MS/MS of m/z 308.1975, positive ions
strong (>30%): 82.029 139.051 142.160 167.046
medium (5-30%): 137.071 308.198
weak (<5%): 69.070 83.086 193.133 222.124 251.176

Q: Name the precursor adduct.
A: [M+H]+
Q: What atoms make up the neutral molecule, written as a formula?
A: C16H25N3O3
Q: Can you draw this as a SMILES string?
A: CCCC1C(C)CCCN1C(=O)Cn1ccc(=O)n(C)c1=O
Q: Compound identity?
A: 3-methyl-1-[2-(3-methyl-2-propylpiperidin-1-yl)-2-oxoethyl]-1,2,3,4-tetrahydropyrimidine-2,4-dione
Q: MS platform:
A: Bruker timsTOF Pro 2
Q: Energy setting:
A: stepped 20/40/60 eV
Q: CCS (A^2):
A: 173.9
